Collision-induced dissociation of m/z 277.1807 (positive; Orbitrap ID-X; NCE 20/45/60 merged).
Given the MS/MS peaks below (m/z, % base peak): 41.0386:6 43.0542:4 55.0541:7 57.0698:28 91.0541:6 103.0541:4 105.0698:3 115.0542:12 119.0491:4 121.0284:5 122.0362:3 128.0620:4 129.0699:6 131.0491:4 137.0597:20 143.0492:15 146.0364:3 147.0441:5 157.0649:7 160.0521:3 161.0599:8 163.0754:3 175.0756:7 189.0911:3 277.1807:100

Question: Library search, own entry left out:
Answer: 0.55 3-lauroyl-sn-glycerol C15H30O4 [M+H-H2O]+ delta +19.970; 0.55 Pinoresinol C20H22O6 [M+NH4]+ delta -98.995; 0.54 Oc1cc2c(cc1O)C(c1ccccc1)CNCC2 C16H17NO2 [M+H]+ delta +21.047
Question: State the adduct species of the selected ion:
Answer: [M+H]+
Question: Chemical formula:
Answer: C17H24O3
Question: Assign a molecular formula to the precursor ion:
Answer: C17H25O3+
Question: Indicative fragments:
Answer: 91.0541 = benzyl/tropylium; 57.0698 = butyl cation
Question: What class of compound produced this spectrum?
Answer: Cinnamic acids and derivatives / Hydroxycinnamic acids and derivatives
Question: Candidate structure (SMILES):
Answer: CCCCCCCC(=O)C=Cc1ccc(O)c(OC)c1
